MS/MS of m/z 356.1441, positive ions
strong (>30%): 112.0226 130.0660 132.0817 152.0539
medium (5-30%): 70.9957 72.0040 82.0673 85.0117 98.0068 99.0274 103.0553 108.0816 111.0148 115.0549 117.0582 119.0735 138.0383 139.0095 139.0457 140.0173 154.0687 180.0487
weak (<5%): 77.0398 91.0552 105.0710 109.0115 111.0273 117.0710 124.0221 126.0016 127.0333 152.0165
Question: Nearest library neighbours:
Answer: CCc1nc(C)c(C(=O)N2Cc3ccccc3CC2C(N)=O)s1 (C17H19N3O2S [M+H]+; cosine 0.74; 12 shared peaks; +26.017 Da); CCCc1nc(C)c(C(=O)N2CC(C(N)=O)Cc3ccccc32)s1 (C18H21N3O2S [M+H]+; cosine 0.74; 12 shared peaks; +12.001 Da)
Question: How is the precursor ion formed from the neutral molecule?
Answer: [M+H]+
Question: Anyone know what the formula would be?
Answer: C19H21N3O2S
Question: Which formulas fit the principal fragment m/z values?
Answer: 152.0539 C8H10NS+, 130.0660 C9H8N+, 112.0226 C5H6NS+
Question: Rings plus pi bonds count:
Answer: 11
Question: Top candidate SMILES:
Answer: Cc1nc(CC2CC2)sc1C(=O)N1Cc2ccccc2CC1C(N)=O
Question: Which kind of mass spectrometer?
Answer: Bruker timsTOF Pro 2
Question: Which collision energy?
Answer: 60 eV
